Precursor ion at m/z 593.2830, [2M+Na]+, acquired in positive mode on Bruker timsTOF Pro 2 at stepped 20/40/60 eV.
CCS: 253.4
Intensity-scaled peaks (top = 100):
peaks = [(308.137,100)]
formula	C16H19N3O2
fragments	308.137 C16H19N3NaO2+
